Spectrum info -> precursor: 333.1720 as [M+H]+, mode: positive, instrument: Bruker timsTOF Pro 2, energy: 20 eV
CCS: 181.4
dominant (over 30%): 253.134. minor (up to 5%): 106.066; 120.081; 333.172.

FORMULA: C20H20N4O
SMILES: O=C(Cc1ccc(NCc2ncc[nH]2)cc1)N1CCc2ccccc21
NAME: 1-(2,3-dihydro-1H-indol-1-yl)-2-(4-{[(1H-imidazol-2-yl)methyl]amino}phenyl)ethan-1-one
